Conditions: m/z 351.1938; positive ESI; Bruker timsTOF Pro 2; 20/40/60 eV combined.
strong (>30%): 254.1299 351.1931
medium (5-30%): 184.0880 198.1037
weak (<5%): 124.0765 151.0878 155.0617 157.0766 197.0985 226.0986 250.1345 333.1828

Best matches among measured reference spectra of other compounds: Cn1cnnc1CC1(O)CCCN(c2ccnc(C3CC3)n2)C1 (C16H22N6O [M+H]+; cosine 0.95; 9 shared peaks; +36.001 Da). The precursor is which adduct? [M+H]+. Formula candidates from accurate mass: C13H27ClF4N4 (+1.4 ppm), C19H22N6O (+2.9 ppm), C17H32FO2PS (+5.9 ppm); 41 CHNOPSFCl formulas within 10 ppm. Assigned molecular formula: C19H22N6O. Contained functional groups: alcohol; benzene ring; piperidine; pyrimidine. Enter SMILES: Cn1cnnc1CC1(O)CCCN(c2ccnc(-c3ccccc3)n2)C1.
